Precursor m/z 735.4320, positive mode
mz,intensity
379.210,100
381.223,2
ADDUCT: [2M+Na]+
NEUTRAL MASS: 356.2212
FORMULA: C20H28N4O2
PRECURSOR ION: C40H56N8NaO4+
INSTRUMENT: Bruker timsTOF Pro 2
COLLISION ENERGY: 20/40/60 eV combined
CCS: 268.1
